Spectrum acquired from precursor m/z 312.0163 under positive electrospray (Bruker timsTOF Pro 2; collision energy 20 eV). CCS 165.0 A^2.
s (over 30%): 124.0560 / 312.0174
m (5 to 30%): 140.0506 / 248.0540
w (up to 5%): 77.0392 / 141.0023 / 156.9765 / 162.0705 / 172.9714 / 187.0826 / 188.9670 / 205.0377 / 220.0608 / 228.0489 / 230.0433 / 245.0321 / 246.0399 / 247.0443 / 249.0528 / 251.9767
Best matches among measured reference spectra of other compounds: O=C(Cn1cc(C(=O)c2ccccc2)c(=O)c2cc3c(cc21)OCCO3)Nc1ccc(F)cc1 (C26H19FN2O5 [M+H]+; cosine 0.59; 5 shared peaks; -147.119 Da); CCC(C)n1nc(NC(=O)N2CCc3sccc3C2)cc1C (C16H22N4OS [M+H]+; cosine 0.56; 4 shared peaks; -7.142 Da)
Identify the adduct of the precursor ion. [M+H-CH3OH]+
Which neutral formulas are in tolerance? C14H14FNO4S2 (+1.2 ppm), C16H16Cl2FNS (-3.5 ppm), C9H6F5N5O4 (+3.6 ppm), C17H8ClF2N3O (+8.3 ppm), C13H7FN7O2P (-8.9 ppm); 103 CHNOPSFCl formulas within 10 ppm
Elemental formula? C14H14FNO4S2
Identify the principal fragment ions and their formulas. 124.0560 C7H7FN+
Assigned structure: COC(=O)c1scc(C)c1S(=O)(=O)Nc1ccc(C)cc1F
